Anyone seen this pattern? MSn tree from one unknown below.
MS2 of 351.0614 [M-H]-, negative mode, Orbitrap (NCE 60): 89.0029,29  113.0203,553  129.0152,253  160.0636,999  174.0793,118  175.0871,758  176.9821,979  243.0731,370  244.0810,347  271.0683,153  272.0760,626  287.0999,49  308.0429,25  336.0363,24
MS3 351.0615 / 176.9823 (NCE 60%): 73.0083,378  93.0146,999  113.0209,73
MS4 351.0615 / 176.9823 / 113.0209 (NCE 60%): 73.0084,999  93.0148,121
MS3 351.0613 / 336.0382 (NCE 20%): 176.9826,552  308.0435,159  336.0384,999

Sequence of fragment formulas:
C16H13F2N2O3S-, minus C10H10N2O gives C6H3F2O2S-, minus O2S gives C6H3F2-
C16H13F2N2O3S-, minus CH3 gives C15H10F2N2O3S-
- Molecular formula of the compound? C16H14F2N2O3S
- Can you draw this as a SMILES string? c1c(NS(=O)(=O)c2cc(F)cc(F)c2)ccc2c1CCC(=O)N2C
